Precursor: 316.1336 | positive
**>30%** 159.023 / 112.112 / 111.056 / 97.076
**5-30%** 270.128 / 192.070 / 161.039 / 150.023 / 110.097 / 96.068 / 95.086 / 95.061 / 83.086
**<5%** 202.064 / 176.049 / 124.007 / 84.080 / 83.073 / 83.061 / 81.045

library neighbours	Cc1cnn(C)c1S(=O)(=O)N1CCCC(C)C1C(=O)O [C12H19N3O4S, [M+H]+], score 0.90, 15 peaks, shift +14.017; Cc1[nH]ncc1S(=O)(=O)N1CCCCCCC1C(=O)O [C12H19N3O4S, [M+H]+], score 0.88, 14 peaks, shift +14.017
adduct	[M+H]+
formula	C13H21N3O4S
fragments	270.128 C12H20N3O2S+, 159.023 C5H7N2O2S+, 112.112 C7H14N+, 110.097 C7H12N+, 97.076 C5H9N2+, 96.068 C5H8N2+, 95.086 C7H11+, 95.061 C5H7N2+
smiles	Cc1cnn(C)c1S(=O)(=O)N1CCCCCCC1C(=O)O
instrument	Bruker timsTOF Pro 2
collision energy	40 eV
ccs	166.2
